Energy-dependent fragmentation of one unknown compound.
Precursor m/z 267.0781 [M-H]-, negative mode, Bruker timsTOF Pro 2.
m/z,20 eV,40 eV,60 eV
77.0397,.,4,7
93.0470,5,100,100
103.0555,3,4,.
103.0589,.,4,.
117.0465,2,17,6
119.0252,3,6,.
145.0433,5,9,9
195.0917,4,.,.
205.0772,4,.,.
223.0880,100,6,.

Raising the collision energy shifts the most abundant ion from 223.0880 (C14H11N2O-) to 93.0470 (C5H5N2-).
1. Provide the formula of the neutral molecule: C15H12N2O3
2. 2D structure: O=C1OC(C(=O)Nc2cccnc2)Cc2ccccc21
